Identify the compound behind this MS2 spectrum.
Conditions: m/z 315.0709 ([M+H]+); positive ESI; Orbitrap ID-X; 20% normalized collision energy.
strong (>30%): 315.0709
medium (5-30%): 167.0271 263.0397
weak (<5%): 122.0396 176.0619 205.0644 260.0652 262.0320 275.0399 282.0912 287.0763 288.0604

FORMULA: C15H11FN4OS
SMILES: CC#CCSc1nnc2c(=O)n(-c3ccc(F)cc3)ccn12
